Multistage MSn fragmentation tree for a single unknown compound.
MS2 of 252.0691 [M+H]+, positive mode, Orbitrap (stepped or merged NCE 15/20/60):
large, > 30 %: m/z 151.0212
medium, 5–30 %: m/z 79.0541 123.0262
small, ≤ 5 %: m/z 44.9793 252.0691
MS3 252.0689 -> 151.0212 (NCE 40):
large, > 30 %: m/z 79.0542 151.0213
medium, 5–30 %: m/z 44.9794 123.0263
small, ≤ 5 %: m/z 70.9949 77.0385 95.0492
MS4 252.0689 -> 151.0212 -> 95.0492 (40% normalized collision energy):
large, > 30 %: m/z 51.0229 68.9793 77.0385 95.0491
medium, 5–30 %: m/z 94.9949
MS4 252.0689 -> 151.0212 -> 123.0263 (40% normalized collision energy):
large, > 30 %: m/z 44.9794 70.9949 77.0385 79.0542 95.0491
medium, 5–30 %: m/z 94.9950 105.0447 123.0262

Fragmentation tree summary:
C12H14NO3S+ -(C4H7NO2)-> C8H7OS+ -(C2S)-> C6H7O+
C12H14NO3S+ -(C4H7NO2)-> C8H7OS+ -(CO)-> C7H7S+
{"formula": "C12H13NO3S", "smiles": "c1c(C(=O)NC2(C(=O)O)CC2)sc2c1CCC2"}
